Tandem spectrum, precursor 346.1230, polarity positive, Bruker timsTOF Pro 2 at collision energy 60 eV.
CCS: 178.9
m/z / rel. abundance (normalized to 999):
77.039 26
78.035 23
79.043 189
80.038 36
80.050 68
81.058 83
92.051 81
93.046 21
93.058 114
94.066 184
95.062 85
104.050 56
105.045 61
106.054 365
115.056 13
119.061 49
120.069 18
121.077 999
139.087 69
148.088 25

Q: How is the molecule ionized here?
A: [M+H]+
Q: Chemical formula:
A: C17H19N3O3S
Q: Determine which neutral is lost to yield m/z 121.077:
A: C10H11NO3S
Q: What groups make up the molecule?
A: amide, sulfone, benzene ring, pyridine
Q: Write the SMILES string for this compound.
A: c12ccccc1S(=O)(=O)CCN(C(=O)c1cc(N(C)C)ccn1)C2
